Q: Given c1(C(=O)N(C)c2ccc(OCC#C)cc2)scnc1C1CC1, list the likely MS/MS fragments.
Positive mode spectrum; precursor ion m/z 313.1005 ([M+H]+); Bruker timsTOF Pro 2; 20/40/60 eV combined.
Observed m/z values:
mass=80.050, height=8
mass=81.057, height=5
mass=97.011, height=64
mass=99.017, height=5
mass=122.060, height=14 <C7H8NO+>
mass=124.022, height=60 <C6H6NS+>
mass=138.001, height=19 <C6H4NOS+>
mass=152.017, height=54 <C7H6NOS+>
mass=160.076, height=16 <C10H10NO+>
mass=188.071, height=7 <C11H10NO2+>
mass=274.077, height=26 <C14H14N2O2S+>
mass=313.101, height=100 <C17H17N2O2S+>
